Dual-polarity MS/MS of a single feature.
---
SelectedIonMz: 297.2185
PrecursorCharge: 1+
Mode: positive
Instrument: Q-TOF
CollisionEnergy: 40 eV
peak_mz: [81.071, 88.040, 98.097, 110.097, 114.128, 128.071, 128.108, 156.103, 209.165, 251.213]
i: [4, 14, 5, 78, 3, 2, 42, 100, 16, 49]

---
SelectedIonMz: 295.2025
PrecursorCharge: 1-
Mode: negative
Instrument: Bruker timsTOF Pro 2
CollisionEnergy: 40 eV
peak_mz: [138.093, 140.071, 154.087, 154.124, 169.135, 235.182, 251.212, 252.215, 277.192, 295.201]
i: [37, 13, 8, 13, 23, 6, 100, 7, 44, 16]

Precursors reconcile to 296.2112 from 297.2185 as [M+H]+; 296.2098 from 295.2025 as [M-H]-.
1. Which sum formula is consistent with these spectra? C16H28N2O3
2. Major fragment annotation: from the [M+H]+ precursor, 251.213 C15H27N2O+, 209.165 C12H21N2O+, 156.103 C8H14NO2+, 128.108 C7H14NO+, 110.097 C7H12N+
3. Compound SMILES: CC1CCCC(C(=O)O)N1CC(=O)NCC1CCCCC1
